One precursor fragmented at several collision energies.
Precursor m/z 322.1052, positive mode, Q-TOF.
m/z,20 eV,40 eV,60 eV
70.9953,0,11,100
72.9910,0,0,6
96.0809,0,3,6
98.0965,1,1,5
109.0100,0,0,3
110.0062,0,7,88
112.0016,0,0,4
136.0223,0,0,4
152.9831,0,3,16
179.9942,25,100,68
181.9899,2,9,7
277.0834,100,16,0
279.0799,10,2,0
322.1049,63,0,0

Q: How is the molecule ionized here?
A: [M+H]+
Q: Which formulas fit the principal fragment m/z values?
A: 277.0834 C14H17N2S2+; 179.9942 C8H6NS2+; 110.0062 C5H4NS+
Q: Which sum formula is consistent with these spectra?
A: C15H19N3OS2
Q: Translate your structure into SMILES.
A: CC1(C(N)=O)CCCCN1Cc1csc(-c2ccsc2)n1
